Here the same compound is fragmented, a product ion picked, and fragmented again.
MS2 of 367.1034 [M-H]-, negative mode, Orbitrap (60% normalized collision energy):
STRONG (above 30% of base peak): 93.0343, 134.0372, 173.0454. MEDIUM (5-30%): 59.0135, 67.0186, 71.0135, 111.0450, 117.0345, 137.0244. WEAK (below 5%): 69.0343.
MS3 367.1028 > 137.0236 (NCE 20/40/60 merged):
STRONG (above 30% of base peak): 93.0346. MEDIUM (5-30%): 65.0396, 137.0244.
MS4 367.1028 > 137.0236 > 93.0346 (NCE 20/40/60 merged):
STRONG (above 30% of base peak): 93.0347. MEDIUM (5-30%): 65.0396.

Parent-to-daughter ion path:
C17H19O9- -(C10H14O6)-> C7H5O3- -(CO2)-> C6H5O-
- State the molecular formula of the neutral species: C17H20O9
- Structure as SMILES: OC1CC(O)(C(=O)O)CC(O)C1OC(=O)C=Cc1ccc(O)c(OC)c1
- Name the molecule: 4-Feruloylquinic acid
- In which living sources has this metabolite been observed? Coffea canephora, Coffea arabica
